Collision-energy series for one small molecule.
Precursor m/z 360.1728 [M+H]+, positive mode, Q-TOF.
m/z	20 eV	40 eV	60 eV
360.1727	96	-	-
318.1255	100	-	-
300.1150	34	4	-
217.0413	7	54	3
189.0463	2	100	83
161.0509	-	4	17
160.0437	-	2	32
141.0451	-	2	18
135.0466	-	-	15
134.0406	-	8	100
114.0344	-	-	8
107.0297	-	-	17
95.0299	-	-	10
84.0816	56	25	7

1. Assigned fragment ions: 318.1255 C16H17FN3O3+, 300.1150 C16H15FN3O2+, 217.0413 C11H6FN2O2+, 189.0463 C10H6FN2O+, 161.0509 C9H6FN2+, 160.0437 C9H5FN2+, 141.0451 C9H5N2+, 95.0299 C6H4F+
2. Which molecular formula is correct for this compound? C19H22FN3O3
3. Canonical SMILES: CC(C)OC1CCCN(C(=O)c2nn(-c3ccc(F)cc3)ccc2=O)C1
